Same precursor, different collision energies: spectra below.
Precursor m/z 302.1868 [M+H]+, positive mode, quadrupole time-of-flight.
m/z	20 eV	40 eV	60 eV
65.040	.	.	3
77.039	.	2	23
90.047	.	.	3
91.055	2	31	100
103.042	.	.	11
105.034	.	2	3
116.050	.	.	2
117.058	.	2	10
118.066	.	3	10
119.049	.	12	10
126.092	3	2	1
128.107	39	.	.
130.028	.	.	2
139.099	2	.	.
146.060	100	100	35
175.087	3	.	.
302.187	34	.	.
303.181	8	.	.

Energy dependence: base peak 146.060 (C9H8NO+) at low CE -> 91.055 (C7H7+) at high CE.
Fragments: 146.060 C9H8NO+, 128.107 C7H14NO+, 119.049 C8H7O+, 103.042 C7H5N+, 91.055 C7H7+, 77.039 C6H5+
Formula: C17H23N3O2
Smiles: N#Cc1cc(CNCC2CN(C3CC3)CCO2)ccc1OC
